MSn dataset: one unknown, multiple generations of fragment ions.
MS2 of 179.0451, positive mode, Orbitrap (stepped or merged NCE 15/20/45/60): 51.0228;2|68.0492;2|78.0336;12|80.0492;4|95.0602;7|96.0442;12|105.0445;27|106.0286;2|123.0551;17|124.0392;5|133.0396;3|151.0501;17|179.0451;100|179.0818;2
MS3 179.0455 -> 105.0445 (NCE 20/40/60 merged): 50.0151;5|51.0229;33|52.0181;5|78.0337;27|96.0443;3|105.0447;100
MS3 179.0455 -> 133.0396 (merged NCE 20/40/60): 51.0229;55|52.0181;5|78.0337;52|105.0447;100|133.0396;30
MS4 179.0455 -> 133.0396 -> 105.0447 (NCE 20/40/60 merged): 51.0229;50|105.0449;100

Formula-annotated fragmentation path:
C8H7N2O3+ -(C2H2O3)-> C6H5N2+
C8H7N2O3+ -(CH2O2)-> C7H5N2O+ -(CO)-> C6H5N2+
Adduct: [M+H]+
Formula: C8H6N2O3
Smiles: O=C1Cc2c(C(=O)O)ccnc2N1
